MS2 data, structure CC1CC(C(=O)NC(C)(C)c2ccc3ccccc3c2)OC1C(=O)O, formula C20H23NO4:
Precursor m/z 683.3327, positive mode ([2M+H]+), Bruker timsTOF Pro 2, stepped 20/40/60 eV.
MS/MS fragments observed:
83.049 2
100.076 7
101.059 4
128.071 29
129.055 8
141.071 2
169.102 42
174.077 100
342.170 83
CCS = 252.5
